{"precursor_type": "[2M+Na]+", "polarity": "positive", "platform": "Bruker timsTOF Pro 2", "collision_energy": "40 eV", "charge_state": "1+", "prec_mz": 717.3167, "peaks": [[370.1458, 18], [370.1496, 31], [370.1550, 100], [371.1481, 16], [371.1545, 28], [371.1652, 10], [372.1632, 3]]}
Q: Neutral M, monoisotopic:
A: 347.1634
Q: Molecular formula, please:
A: C21H21N3O2
